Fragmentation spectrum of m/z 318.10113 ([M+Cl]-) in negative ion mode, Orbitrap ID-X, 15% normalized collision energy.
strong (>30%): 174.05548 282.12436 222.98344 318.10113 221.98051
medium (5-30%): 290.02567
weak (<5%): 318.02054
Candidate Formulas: C13H21ClF3N (+0.9 ppm), C16H17N3O2 (-1.2 ppm), C11H17F4N3O (+3.4 ppm), C11H20F3N3S (-4.5 ppm), C10H23Cl2N5 (-4.7 ppm); 11 CHNOPSFCl formulas within 5 ppm
Formula: C16H17N3O2
Smiles: Cc1cnccc1NC(=O)NC1c2ccccc2CC1O
